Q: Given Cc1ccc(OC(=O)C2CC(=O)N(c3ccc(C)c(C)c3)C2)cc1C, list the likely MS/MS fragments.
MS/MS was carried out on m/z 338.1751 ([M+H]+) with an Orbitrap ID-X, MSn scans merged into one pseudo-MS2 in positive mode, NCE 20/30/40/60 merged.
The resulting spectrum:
       No.        M/Z  abundance      label
-------------------------------------------
         1   134.0962        100    C9H12N+
         2   338.1745         86 C21H24NO3+
         3   188.1069         51  C12H14NO+
         4   146.0598         18    C9H8NO+
         5   105.0697         17      C8H9+
         6    91.0541         16      C7H7+
         7    79.0541         16      C6H7+
         8    95.0490         15
         9   144.0806         13   C10H10N+
        10   132.0806         10    C9H10N+
        11    77.0385         10      C6H5+
        12   145.0884          9   C10H11N+
